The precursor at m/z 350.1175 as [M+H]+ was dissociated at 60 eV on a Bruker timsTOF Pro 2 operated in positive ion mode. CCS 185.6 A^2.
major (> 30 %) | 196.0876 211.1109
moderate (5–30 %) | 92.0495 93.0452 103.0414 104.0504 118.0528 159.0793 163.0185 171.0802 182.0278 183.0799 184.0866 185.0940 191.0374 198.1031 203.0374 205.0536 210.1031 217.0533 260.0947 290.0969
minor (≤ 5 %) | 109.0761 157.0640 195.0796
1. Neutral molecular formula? C16H19N3O4S
2. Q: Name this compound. methyl 3-(3-methanesulfonylphenyl)-5H,6H,7H,8H,9H-[1,2,4]triazolo[4,3-a]azepine-7-carboxylate
3. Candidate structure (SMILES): O=S(C)(=O)c1cccc(-c2nnc3n2CCC(C(=O)OC)CC3)c1
